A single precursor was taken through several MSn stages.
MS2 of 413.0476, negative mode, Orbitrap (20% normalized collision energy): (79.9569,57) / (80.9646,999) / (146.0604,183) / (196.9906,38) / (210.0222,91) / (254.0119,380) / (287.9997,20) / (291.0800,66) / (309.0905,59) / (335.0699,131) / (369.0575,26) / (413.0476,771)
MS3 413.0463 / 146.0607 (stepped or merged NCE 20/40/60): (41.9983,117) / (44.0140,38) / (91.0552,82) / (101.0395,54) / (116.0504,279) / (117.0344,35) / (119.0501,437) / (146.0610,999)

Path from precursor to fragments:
C16H17N2O7S2-, minus C7H9NO6S2 gives C9H8NO-
- How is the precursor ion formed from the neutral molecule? [M-H]-
- What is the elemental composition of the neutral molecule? C16H18N2O7S2
- To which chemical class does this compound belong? Organic acids and derivatives > Carboxylic acids and derivatives > Amino acids, peptides, and analogues
- Predicted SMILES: CC1(C)SC2C(NC(=O)C(c3ccccc3)S(=O)(=O)O)C(=O)N2C1C(=O)O
- Name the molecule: Sulbenicillin
